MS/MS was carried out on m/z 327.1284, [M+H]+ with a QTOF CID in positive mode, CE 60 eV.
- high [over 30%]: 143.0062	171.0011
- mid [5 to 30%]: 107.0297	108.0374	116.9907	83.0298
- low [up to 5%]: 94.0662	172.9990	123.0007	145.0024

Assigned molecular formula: C16H20ClFN2O2. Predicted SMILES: Cc1ccc(C(=O)N2CCC3(CC2)CNCCO3)c(F)c1Cl.
